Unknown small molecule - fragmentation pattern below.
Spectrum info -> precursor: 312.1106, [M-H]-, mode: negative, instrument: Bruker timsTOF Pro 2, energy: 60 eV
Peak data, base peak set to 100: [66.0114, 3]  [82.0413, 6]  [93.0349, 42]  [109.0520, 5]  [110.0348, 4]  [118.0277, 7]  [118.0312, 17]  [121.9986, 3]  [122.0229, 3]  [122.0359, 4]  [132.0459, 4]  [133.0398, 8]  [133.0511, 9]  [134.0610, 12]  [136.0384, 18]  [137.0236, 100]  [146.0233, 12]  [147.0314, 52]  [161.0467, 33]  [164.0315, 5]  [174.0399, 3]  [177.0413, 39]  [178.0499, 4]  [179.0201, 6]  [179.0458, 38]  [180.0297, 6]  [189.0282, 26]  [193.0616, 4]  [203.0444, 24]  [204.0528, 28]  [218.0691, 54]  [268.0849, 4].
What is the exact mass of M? 313.1175
Lost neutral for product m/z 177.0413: C8H9NO
Neutral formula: C15H15N5O3
Annotated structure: Cn1c(=O)c2c(nc3n2CCN3c2ccccc2O)n(C)c1=O
